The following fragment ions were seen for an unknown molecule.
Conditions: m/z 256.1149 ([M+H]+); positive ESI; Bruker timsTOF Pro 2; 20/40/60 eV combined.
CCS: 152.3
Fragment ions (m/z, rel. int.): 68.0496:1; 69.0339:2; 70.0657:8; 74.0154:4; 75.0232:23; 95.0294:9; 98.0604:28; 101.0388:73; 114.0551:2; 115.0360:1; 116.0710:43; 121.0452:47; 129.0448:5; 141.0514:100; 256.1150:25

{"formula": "C13H15F2NO2", "smiles": "CC(c1cc(F)ccc1F)N1CCC(C(=O)O)C1"}
